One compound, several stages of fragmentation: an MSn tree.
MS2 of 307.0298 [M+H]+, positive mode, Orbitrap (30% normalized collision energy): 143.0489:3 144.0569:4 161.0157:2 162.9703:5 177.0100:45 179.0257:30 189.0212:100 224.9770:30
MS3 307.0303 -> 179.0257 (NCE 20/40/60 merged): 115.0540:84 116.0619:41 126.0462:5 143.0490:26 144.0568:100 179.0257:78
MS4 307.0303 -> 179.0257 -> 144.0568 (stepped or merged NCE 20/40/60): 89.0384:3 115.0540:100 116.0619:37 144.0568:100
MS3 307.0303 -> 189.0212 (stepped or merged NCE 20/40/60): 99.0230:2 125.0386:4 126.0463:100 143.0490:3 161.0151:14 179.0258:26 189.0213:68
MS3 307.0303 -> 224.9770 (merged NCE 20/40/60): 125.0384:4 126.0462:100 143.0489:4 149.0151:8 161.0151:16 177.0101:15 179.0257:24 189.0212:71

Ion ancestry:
C14H12ClN2O2S+ -(C4H6N2)-> C10H6ClO2S+
1. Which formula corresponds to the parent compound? C14H11ClN2O2S
2. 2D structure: Cc1ccn(S(=O)(=O)c2ccc(Cl)c3ccccc23)n1
